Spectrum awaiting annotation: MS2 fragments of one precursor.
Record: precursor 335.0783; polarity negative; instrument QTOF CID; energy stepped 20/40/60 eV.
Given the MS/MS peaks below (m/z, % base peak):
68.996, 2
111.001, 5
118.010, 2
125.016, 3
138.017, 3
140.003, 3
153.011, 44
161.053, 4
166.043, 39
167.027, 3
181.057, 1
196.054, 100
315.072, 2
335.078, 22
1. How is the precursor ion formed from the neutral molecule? [M-H]-
2. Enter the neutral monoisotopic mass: 336.0852
3. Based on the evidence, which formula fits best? C14H16ClF3N2O2
4. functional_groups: urea; benzene ring; morpholine; trifluoromethyl; aryl chloride
5. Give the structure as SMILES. FC(F)(F)C(C)NC(=O)N1CCOC(c2ccc(Cl)cc2)C1
6. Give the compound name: (2S)-2-(4-chlorophenyl)-N-[(2S)-1,1,1-trifluoropropan-2-yl]morpholine-4-carboxamide
